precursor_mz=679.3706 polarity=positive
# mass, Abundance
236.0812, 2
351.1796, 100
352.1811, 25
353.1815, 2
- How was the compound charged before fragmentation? [2M+Na]+
- Which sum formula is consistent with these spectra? C18H24N4O2
- Functional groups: alcohol, urea, benzene ring, piperidine, pyrazole
- Top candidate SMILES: CC(NC(=O)N1CCCC(CO)C1)c1cccc(-n2cccn2)c1
- MS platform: Bruker timsTOF Pro 2
- CE: 40 eV
- Collision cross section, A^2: 252.5
